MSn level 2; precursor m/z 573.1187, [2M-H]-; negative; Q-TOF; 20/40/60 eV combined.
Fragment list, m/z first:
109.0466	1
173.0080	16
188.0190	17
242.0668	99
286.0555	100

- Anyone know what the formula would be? C12H14FNO4S
- Deduced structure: Cc1cc(F)ccc1S(=O)(=O)N1CCC(C(=O)O)C1
